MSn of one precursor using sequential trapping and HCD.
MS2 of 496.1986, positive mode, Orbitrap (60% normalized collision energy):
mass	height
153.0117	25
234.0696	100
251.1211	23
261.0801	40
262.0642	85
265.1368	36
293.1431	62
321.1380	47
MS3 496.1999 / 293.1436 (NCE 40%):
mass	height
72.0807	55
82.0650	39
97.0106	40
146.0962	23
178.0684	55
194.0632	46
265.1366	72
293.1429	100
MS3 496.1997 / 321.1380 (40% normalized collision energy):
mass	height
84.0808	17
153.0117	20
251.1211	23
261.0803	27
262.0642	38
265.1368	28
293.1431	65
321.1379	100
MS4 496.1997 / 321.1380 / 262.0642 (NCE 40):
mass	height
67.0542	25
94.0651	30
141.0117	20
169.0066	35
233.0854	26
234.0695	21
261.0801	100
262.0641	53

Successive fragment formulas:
C23H29F3N5O2S+, minus C9H8F3NO gives C14H21N4OS+
C23H29F3N5O2S+, minus C8H8F3N gives C15H21N4O2S+, minus C3H9N gives C12H12N3O2S+
Adduct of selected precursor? [M+H]+. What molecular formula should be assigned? C23H28F3N5O2S. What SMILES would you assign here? CCCNC(=O)C1CCCN(c2ccc(SCC(=O)NCc3ccc(C(F)(F)F)cc3)nn2)C1.
